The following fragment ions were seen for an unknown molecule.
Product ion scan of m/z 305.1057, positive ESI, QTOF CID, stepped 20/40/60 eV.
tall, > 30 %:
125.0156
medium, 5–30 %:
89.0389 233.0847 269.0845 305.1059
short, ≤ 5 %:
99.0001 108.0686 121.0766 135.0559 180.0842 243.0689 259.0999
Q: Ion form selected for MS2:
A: [M+H]+
Q: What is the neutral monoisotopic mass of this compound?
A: 304.0979
Q: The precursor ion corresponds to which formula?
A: C16H18ClN2O2+
Q: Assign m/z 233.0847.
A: C13H14ClN2+
Q: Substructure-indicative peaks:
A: 125.0156 = chlorobenzyl
Q: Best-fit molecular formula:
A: C16H17ClN2O2
Q: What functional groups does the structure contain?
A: amide, alcohol, aniline nitrogen, benzene ring, aryl chloride
Q: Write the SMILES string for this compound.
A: CC(O)C(=O)Nc1ccccc1NCc1ccc(Cl)cc1
Q: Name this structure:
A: N-(2-{[(4-chlorophenyl)methyl]amino}phenyl)-2-hydroxypropanamide
